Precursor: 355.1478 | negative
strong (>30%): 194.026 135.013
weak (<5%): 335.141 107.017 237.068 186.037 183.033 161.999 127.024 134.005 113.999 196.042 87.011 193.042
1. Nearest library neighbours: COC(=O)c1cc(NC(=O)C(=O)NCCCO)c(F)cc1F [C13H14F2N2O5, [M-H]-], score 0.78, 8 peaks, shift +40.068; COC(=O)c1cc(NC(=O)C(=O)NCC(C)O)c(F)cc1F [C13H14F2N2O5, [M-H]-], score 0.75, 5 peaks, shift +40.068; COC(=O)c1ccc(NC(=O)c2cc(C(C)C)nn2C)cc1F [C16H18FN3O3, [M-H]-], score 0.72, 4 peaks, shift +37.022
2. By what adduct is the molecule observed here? [M-H]-
3. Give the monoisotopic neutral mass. 356.1548
4. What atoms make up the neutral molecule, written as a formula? C17H22F2N2O4
5. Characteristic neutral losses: FH (hydrogen fluoride) to 335.141
6. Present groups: ester; amide; methoxy; benzene ring; aryl fluoride
7. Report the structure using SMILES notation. COC(=O)c1cc(NC(=O)C(C)NC(=O)CC(C)(C)C)c(F)cc1F
8. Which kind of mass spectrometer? Bruker timsTOF Pro 2
9. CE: 40 eV
10. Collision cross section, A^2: 191.5
